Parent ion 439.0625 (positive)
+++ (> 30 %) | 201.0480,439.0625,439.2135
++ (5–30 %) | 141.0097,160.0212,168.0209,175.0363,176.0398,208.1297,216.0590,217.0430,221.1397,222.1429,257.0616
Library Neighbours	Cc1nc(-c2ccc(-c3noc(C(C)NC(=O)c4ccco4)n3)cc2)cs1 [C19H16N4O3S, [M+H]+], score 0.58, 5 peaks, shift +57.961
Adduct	[M+H]+
Formula	C21H15ClN4O3S
Fragments	216.0590 C11H10N3S+; 168.0209 C8H7ClNO+; 160.0212 C9H6NS+; 141.0097 C7H6ClO+
Smiles	Cc1nc(-c2ccc(-c3noc(CN4C(=O)COc5ccc(Cl)cc54)n3)cc2)cs1
Instrument	Orbitrap ID-X
Collision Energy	merged NCE 20/60
